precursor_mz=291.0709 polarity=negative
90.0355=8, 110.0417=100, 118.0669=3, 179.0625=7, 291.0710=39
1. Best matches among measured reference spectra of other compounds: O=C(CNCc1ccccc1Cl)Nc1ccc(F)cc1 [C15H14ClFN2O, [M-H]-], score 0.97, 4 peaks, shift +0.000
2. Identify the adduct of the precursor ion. [M-H]-
3. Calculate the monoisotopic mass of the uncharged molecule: 292.0779
4. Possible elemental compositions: C15H14ClFN2O (+1.1 ppm), C16H9FN4O (+7.3 ppm), C11H18FN2O2PS (-9.9 ppm); 46 CHNOPSFCl formulas within 10 ppm
5. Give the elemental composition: C15H14ClFN2O
6. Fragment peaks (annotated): 179.0625 C9H8FN2O-, 110.0417 C6H5FN-, 90.0355 C6H4N-
7. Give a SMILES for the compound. Clc1ccccc1CNCC(=O)Nc1cccc(F)c1
8. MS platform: Bruker timsTOF Pro 2
9. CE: 20/40/60 eV combined
10. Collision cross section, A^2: 169.1
